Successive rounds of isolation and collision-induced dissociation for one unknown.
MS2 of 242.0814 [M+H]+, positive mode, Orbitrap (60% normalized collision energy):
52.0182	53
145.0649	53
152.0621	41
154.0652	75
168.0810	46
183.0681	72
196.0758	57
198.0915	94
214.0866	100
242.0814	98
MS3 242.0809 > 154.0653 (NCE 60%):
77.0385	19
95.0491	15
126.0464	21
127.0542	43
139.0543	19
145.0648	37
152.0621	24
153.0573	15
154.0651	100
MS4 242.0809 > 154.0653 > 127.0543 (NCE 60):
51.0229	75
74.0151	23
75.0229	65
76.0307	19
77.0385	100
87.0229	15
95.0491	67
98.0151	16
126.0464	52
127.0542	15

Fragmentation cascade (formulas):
C14H12NO3+ -(C3H4O3)-> C11H8N+ -(CHN)-> C10H7+
Q: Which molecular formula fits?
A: C14H11NO3
Q: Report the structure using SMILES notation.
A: O=C(O)c1cncc(-c2ccc3c(c2)CCO3)c1
